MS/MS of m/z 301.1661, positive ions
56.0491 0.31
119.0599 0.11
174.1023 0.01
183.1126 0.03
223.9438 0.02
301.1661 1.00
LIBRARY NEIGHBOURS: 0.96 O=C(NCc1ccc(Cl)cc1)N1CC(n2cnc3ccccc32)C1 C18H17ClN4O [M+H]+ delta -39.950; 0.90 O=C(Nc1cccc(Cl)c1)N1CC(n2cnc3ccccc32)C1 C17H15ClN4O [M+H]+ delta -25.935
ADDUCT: [M+H]+
NEUTRAL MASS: 300.1586
FORMULA: C16H20N4O2
PRECURSOR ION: C16H21N4O2+
FRAGMENTS: 119.0599 C7H7N2+; 56.0491 C3H6N+
SMILES: O=C(NC1CCOCC1)N1CC(n2cnc3ccccc32)C1
INSTRUMENT: Orbitrap ID-X
COLLISION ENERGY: NCE 20
